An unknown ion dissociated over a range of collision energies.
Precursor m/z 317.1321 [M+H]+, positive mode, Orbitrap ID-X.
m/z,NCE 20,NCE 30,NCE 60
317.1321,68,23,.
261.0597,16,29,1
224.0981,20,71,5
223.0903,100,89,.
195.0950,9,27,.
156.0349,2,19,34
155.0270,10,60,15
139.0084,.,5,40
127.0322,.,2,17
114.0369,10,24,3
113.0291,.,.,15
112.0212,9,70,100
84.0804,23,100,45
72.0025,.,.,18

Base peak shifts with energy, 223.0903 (C11H15N2OS+) first, then 112.0212 (C5H6NS+) at the top of the ramp.
Question: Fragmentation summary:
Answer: 224.0981 C11H16N2OS+; 223.0903 C11H15N2OS+; 195.0950 C10H15N2S+; 156.0349 C6H8N2OS+; 155.0270 C6H7N2OS+; 139.0084 C6H5NOS+; 127.0322 C5H7N2S+; 114.0369 C5H8NS+
Question: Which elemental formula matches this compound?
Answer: C17H20N2O2S
Question: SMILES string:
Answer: Cc1nc(COc2ccccc2)sc1C(=O)NC1CCCC1
